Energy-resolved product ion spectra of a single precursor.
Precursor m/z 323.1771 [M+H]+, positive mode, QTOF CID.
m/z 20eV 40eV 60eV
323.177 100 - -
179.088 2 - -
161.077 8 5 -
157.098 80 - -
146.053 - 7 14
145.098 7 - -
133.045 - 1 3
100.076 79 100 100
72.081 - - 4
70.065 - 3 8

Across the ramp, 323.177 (C17H24FN2O3+) is the base peak at the low end and 100.076 (C5H10NO+) at the high end.
fragments: 157.098 C7H13N2O2+; 146.053 C10H7F+; 100.076 C5H10NO+
formula: C17H23FN2O3
smiles: c1cc(C2OCCC2CNC(=O)CN2CCOCC2)ccc1F
